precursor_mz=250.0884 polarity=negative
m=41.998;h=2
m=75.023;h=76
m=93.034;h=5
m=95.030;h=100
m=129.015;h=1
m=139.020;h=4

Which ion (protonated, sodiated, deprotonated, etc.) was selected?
[M-H]-
Composition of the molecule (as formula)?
C13H14FNO3
Which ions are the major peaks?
95.030 C6H4F-, 93.034 C6H5O-, 75.023 C6H3-
What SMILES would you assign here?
O=C(O)C1CCCN(C(=O)c2ccccc2F)C1
Instrument:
Orbitrap ID-X
Which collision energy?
NCE 60
